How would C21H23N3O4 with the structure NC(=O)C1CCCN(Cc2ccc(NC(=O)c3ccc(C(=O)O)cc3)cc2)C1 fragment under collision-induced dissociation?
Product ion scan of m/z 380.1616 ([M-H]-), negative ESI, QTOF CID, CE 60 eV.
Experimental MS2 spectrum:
>30%: 127.0877 [C6H11N2O-] 209.0851 [C14H11NO-] | <5%: 77.0390 [C6H5-] 148.0491 196.0772 [C13H10NO-]
Ion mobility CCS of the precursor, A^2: 189.4
